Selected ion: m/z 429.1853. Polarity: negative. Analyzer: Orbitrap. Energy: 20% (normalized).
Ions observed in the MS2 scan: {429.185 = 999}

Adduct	[M-H]-
Formula	C23H30N2O4S
